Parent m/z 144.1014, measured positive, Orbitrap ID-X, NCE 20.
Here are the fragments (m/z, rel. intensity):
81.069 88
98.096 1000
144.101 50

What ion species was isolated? [M+H]+
Mass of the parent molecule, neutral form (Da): 143.0946
Elemental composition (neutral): C7H13NO2
Structure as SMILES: NC(C(=O)O)C1CCCC1
Which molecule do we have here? Cyclopentylglycine
